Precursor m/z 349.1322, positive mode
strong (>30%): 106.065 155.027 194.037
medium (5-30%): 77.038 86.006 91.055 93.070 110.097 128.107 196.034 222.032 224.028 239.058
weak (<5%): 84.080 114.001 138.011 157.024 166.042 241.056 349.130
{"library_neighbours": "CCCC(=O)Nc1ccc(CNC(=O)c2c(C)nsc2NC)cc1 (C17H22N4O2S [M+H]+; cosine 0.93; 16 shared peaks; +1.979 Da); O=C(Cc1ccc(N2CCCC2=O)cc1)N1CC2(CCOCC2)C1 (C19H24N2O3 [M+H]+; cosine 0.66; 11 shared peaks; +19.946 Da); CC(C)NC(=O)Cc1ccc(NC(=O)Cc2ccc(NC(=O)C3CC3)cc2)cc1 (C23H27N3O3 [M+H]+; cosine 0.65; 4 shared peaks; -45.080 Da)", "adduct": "[M+H]+", "candidate_formulas": "C18H21ClN2O3 (+2.5 ppm), C9H26ClN6O2PS (-4.3 ppm), C13H21ClF4N2O2 (+6.2 ppm); 90 CHNOPSFCl formulas within 10 ppm", "formula": "C18H21ClN2O3", "smiles": "C1(O)CC2CCC(C1)N2C(=O)C1CCN(c2cccc(Cl)c2)C1=O", "instrument": "Bruker timsTOF Pro 2", "collision_energy": "40 eV", "ccs": "184.8"}
